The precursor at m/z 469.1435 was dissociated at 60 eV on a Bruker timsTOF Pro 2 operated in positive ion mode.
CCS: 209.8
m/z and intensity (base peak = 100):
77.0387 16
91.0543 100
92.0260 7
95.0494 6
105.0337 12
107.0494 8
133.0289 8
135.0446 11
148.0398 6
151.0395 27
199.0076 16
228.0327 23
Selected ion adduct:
[M+H]+
Can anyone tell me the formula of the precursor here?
C24H25N2O6S+
Label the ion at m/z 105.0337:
C7H5O+
The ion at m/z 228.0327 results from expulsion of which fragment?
C15H15NO2
Formula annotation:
C24H24N2O6S
What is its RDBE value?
14
Substructures:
amide; methoxy; sulfonamide; benzene ring
Elucidated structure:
COc1ccc(C(=O)Nc2ccc3c(c2)OCCO3)cc1S(=O)(=O)N(C)Cc1ccccc1
